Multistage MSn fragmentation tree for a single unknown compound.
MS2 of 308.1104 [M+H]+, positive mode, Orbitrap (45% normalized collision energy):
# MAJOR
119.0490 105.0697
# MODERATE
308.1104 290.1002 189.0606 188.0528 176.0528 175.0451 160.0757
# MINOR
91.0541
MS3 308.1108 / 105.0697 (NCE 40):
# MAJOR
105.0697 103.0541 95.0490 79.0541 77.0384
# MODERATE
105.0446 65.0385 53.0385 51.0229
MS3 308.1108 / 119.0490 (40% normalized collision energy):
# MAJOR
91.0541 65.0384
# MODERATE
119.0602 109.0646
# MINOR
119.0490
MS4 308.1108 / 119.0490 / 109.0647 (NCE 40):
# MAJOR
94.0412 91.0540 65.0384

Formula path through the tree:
C19H18NOS+, minus C11H9NOS gives C8H9+
C19H18NOS+, minus C11H11NS gives C8H7O+
formula: C19H17NOS
smiles: Cc1ccc(C(=O)CSc2cc(C)c3ccccc3n2)cc1
name: 1-(4-methylphenyl)-2-[(4-methyl-2-quinolinyl)sulfanyl]ethanone
